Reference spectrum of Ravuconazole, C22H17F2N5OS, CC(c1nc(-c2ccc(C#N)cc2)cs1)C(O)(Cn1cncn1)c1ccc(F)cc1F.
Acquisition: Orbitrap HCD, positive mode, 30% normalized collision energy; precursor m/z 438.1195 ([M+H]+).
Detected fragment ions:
369.087|9% = C20H15F2N2OS+ / 351.076|3% = C20H13F2N2S+ / 224.063|100% = C10H8F2N3O+ / 215.064|27% = C12H11N2S+ / 213.049|3% = C12H9N2S+
